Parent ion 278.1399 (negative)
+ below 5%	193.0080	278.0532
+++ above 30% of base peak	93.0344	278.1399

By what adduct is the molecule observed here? [M-H]-. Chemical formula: C15H21NO4. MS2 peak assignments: 93.0344 C6H5O-. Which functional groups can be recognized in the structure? carboxylic acid; tertiary amine; benzene ring; morpholine. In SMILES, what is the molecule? CCC1COCCN1CCOc1cccc(C(=O)O)c1. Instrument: Orbitrap ID-X. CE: NCE 20%.
